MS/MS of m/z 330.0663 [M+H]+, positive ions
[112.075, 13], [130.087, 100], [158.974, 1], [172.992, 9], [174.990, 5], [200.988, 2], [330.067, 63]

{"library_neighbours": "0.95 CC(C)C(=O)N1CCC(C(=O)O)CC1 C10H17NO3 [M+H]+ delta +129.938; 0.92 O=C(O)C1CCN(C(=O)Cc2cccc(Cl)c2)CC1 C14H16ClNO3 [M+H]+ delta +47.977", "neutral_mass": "329.0585", "candidate_formulas": "C15H17Cl2NO3 (+1.4 ppm), C7H15ClF3N3O6 (-3.4 ppm), C13H15NO7S (+6.4 ppm); 84 CHNOPSFCl formulas within 10 ppm", "formula": "C15H17Cl2NO3", "precursor_ion": "C15H18Cl2NO3+", "groups": "carboxylic acid; amide; benzene ring; piperidine; aryl chloride", "smiles": "O=C(O)C1CCN(C(=O)CCc2ccc(Cl)cc2Cl)CC1", "instrument": "Bruker timsTOF Pro 2", "collision_energy": "20 eV", "ccs": "172.5"}
